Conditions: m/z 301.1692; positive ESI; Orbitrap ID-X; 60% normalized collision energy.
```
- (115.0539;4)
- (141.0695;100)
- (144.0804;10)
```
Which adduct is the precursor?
[M+H]+
Proposed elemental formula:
C21H20N2
Precursor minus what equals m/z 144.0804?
C11H11N
Class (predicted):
Naphthalenes
Structure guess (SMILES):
c1ccc2c(CNCCc3c[nH]c4ccccc34)cccc2c1
